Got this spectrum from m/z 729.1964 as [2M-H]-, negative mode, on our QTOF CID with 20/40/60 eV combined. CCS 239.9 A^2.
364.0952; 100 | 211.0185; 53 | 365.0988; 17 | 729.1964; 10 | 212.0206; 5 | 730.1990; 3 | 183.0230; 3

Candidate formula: C14H18F3N3O3S
Groups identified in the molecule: sulfonamide, urea, benzene ring, piperidine, trifluoromethyl
Write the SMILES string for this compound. NS(=O)(=O)c1cccc(CNC(=O)N2CCC(C(F)(F)F)CC2)c1
